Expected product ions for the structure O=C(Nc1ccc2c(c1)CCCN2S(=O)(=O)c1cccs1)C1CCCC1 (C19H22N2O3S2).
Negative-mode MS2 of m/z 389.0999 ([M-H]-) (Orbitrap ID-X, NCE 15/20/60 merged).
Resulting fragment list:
61.988	100
146.957	39	C4H3O2S2-
82.995	32	C4H3S-
174.955	2
